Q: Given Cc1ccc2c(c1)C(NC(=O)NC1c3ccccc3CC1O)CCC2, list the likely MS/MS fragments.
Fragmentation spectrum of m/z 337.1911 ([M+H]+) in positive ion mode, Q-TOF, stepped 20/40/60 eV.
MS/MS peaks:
Small peaks [up to 5%]: m/z 77.039,79.055,103.055,117.070,129.070,143.086,205.134
Mid-size peaks [5 to 30%]: m/z 91.055,105.070,115.055,130.078,150.092
Big peaks [over 30%]: m/z 133.065,145.102
